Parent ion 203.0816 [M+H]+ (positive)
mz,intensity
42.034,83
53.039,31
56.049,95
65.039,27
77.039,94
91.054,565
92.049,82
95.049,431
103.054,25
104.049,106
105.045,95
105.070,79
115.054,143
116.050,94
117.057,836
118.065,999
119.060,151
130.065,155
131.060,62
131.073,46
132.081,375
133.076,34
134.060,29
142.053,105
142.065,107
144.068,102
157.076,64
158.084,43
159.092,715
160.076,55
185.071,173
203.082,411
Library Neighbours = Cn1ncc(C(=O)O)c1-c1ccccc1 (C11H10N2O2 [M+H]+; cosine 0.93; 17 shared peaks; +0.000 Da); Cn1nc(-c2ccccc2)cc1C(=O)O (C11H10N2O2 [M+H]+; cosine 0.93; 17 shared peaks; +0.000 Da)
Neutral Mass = 202.0742
Formula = C11H10N2O2
Fragments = 185.071 C11H9N2O+; 159.092 C10H11N2+; 144.068 C9H8N2+; 142.065 C10H8N+; 142.053 C9H6N2+
Smiles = Cc1c(C(=O)O)cnn1-c1ccccc1
Instrument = Orbitrap ID-X
Collision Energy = NCE 45
